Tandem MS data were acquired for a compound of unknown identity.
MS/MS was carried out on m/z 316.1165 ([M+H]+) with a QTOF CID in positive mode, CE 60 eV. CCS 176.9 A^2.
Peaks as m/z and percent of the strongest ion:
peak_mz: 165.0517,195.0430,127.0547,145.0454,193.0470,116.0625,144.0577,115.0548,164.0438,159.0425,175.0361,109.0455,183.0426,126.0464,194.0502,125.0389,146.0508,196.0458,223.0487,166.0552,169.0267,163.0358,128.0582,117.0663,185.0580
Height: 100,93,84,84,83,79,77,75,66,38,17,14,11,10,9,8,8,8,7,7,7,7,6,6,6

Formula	C15H16F3NO3
Smiles	CC(CNC(=O)C1CC1c1ccc(C(F)(F)F)cc1)C(=O)O
Name	2-methyl-3-({2-[4-(trifluoromethyl)phenyl]cyclopropyl}formamido)propanoic acid
